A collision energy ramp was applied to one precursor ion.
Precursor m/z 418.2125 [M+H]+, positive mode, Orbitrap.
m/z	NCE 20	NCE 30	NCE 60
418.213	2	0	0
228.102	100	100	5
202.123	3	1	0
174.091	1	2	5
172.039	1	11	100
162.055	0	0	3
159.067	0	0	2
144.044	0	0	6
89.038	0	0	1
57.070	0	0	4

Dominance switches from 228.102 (C14H14NO2+) to 172.039 (C10H6NO2+) across the collision energy range.
Question: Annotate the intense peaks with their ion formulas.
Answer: 228.102 C14H14NO2+, 172.039 C10H6NO2+
Question: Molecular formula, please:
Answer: C25H27N3O3
Question: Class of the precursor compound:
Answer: Isoquinolines and derivatives / Isoquinolones and derivatives
Question: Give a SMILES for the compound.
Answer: COc1ccc2[nH]cc(CCNC(=O)c3cn(CC(C)C)c(=O)c4ccccc34)c2c1
